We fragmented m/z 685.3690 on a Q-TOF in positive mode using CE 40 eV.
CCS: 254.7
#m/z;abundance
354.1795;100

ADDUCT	[2M+Na]+
NEUTRAL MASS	331.1896
FORMULA	C18H25N3O3
